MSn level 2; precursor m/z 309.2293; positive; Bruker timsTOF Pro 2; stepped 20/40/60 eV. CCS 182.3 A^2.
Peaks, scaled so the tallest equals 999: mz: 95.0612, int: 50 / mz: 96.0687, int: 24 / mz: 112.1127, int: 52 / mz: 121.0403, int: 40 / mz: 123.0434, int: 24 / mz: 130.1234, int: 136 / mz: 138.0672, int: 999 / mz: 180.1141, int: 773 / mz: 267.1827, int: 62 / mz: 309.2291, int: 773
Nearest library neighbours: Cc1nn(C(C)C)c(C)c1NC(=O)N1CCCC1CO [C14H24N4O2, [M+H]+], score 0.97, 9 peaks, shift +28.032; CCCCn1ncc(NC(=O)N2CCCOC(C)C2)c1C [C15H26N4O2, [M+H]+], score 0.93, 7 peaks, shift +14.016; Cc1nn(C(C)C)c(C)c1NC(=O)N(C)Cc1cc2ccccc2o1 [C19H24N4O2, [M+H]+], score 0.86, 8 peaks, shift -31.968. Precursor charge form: [M+H]+. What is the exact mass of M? 308.2212. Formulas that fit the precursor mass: C13H29FN4O3 (-1.1 ppm), C16H28N4O2 (+2.6 ppm), C11H29ClN8 (+5.4 ppm), C15H32O6 (+6.9 ppm), C11H26F2N8 (-9.2 ppm); 10 CHNOPSFCl formulas within 10 ppm. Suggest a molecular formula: C16H28N4O2. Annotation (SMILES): O=C(Nc1c(C)nn(C(C)C)c1C)N1CCC(C(C)O)CC1.
